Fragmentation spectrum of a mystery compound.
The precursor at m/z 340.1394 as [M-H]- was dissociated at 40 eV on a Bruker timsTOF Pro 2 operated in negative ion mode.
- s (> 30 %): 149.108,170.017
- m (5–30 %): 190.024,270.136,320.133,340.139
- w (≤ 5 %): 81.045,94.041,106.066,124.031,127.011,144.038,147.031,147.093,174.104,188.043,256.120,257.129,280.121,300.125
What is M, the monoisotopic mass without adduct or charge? 341.1463
Parent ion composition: C15H17F3N5O-
MS2 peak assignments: 320.133 C15H16F2N5O-, 170.017 C6H2F2N3O-, 149.108 C9H13N2-
Peak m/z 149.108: C9H13N2-
What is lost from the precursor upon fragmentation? FH (hydrogen fluoride) to 320.133
Formula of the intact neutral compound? C15H18F3N5O
What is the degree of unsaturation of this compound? 8
Groups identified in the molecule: amide, pyrazole, trifluoromethyl
Structure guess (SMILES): O=C(Nc1ccn(CC(F)(F)F)n1)c1cc(C2CCCCC2)n[nH]1
